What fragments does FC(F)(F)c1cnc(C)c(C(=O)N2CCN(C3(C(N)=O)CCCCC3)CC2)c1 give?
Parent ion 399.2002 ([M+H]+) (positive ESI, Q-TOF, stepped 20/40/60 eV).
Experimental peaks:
over 30%	399.201 [C19H26F3N4O2+]	354.180 [C18H23F3N3O+]
5 to 30%	311.137 [C16H18F3N2O+]	257.090 [C12H12F3N2O+]	188.033 [C8H5F3NO+]	160.038 [C7H5F3N+]
up to 5%	274.117 [C12H15F3N3O+]	231.075 [C10H10F3N2O+]
